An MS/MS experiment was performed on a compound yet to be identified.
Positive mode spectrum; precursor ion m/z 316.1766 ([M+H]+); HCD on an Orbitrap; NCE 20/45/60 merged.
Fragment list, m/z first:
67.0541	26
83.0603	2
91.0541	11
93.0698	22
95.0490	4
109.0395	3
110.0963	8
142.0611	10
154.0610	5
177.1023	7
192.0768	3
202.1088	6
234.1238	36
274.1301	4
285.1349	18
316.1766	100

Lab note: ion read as [M+H]+, so M = 316.1766 - 1.0073 = 315.1693 Da.
Mass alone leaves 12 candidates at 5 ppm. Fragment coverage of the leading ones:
C16H21N5O2 -0.6 ppm, 100%
C16H29NOS2 +0.8 ppm, 57%
C11H22ClN9 +2.1 ppm, 46%
C13H22FN5O3 -4.3 ppm, 70%
Top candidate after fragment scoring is C16H21N5O2 at -0.6 ppm with RDBE 9.
How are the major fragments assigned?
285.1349 C15H17N4O2+, loss of CH5N
274.1301 C13H16N5O2+, loss of C3H6
234.1238 C12H16N3O2+, loss of C4H6N2
154.0610 C6H8N3O2+, loss of C10H14N2
142.0611 C5H8N3O2+, loss of C11H14N2
110.0963 C7H12N+, loss of C9H10N4O2
93.0698 C7H9+, loss of C9H13N5O2
91.0541 C7H7+, loss of C9H15N5O2
67.0541 C5H7+, loss of C11H15N5O2
Explained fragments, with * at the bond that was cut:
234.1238 *C1CC2CCC(C1)N2c1cc(=O)n(C)c(=O)[nH]1
142.0611 *N(*)c1cc(=O)n(C)c(=O)[nH]1
110.0963 *C1CC2CCC(C1)N2*
Compound: Cc1cnn(C2CC3CCC(C2)N3c2cc(=O)n(C)c(=O)[nH]2)c1; Formula: C16H21N5O2
